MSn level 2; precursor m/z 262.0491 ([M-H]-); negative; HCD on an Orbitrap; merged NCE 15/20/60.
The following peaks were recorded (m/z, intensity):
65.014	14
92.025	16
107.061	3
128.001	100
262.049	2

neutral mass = 263.0574
formula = C11H10ClN5O
smiles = Cc1ccc(NC(=O)Nc2cncc(Cl)n2)cn1
